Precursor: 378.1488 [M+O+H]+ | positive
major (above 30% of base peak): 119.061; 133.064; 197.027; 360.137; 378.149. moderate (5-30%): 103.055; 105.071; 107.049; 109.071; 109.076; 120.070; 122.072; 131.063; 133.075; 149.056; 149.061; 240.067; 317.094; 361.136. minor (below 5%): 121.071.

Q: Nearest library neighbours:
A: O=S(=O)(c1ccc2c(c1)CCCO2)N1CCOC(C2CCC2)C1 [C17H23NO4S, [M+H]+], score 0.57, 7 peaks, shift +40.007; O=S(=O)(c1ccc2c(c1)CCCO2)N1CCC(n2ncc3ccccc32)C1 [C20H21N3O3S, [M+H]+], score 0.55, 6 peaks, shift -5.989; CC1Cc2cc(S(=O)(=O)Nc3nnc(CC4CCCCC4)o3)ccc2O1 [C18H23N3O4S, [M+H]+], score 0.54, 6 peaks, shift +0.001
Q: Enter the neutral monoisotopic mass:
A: 361.1460
Q: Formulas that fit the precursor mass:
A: C18H23N3O3S (+1.7 ppm), C17H26Cl2FN3 (-6.0 ppm), C19H24NO4P (+6.4 ppm); 77 CHNOPSFCl formulas within 10 ppm
Q: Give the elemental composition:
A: C18H23N3O3S
Q: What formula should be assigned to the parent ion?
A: C18H24N3O4S+
Q: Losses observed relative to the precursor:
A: H2O (water) to 360.137
Q: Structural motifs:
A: sulfonamide, benzene ring, imidazole
Q: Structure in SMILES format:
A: CC1Cc2cc(S(=O)(=O)N(C)CC3CCc4nccn4C3)ccc2O1
Q: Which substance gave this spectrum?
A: N-({5H,6H,7H,8H-imidazo[1,2-a]pyridin-6-yl}methyl)-N,2-dimethyl-2,3-dihydro-1-benzofuran-5-sulfonamide
Q: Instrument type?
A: Bruker timsTOF Pro 2
Q: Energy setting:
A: stepped 20/40/60 eV
Q: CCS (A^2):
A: 189.9
